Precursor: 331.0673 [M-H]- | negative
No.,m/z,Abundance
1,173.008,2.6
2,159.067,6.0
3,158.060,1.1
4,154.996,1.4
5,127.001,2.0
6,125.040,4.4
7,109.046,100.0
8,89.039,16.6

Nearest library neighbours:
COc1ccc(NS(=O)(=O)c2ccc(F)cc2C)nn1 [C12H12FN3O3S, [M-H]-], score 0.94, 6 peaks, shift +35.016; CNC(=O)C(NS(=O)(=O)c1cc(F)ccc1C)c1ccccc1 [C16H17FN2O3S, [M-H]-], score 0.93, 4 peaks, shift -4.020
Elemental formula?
C15H13FN4O2S
Structure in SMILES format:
c1c(F)ccc(C)c1S(=O)(=O)Nc1cc(-c2cccnc2)n[nH]1
Which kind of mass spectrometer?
Bruker timsTOF Pro 2
CE:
60 eV
Collision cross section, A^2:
173.6
